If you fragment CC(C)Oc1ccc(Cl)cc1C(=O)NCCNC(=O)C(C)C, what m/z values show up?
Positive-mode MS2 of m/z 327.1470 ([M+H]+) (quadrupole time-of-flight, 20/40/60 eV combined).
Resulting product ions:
154.990 999 C7H4ClO2+
114.092 883 C6H12NO+
198.033 587 C9H9ClNO2+
131.119 584 C6H15N2O+
285.100 484 C13H18ClN2O3+
99.000 248 C5H4Cl+
126.995 216 C6H4ClO+
215.059 178 C9H12ClN2O2+
327.147 126 C16H24ClN2O3+
179.026 91 C10H8ClO+
